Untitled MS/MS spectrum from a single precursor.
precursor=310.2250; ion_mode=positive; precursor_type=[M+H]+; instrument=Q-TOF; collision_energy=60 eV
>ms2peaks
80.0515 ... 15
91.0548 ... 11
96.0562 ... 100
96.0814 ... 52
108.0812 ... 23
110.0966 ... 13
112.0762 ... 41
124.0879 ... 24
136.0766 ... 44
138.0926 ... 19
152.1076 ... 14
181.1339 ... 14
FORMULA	C15H27N5O2
SMILES	CCn1nnc(C)c1CN1CCCC(O)(CC(=O)N(C)C)C1
